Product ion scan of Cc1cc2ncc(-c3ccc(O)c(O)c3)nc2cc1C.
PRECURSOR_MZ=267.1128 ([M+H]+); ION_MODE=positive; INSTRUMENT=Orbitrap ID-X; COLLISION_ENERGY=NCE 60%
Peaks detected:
157.0760=100 "C10H9N2+"
211.1232=64
221.1077=46 "C15H13N2+"
196.0996=43
103.0542=42
267.1131=35 "C16H15N2O2+"
130.0651=35
175.0867=19
206.0841=16 "C14H10N2+"
105.0698=11
209.1077=10 "C14H13N2+"
65.0385=8 "C5H5+"
